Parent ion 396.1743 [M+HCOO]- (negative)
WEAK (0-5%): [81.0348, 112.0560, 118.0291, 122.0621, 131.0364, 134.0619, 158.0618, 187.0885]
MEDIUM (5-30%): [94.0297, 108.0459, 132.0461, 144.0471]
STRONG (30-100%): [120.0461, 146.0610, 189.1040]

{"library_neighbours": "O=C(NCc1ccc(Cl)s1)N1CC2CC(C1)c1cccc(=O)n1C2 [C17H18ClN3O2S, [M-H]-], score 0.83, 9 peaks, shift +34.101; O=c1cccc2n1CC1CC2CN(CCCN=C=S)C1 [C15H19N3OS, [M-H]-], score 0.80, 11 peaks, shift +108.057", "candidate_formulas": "C18H23F2N3O2 (+0.8 ppm), C8H24F3N9OS (-4.5 ppm), C13H23F6N3O (+4.5 ppm), C17H28ClF2NO2 (-4.5 ppm), C16H22F5N3 (+7.7 ppm); 41 CHNOPSFCl formulas within 10 ppm", "formula": "C18H23F2N3O2", "fragments": "146.0610 C9H8NO-, 108.0459 C6H6NO-, 94.0297 C5H4NO-", "smiles": "N(C(=O)N1CC2CC(C1)c1cccc(=O)n1C2)C1CCC(F)(F)CC1", "instrument": "Bruker timsTOF Pro 2", "collision_energy": "60 eV", "ccs": "187.0"}
